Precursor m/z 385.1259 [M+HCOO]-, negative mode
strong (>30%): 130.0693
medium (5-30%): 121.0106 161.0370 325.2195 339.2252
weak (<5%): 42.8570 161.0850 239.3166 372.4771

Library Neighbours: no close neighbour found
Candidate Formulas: C16H24N2O2S2 (-0.7 ppm), C14H25ClO7 (-3.5 ppm), C13H17FN6O4 (-5.4 ppm), C15H21ClN4O3 (-7.4 ppm); 68 CHNOPSFCl formulas within 10 ppm
Formula: C16H24N2O2S2
Fragments: 130.0693 C6H12NS-; 121.0106 C7H5S-
Smiles: CCC1CN(C(=O)NCCS(=O)Cc2ccccc2)CCS1
Instrument: Bruker timsTOF Pro 2
Collision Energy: 40 eV
Ccs: 190.5
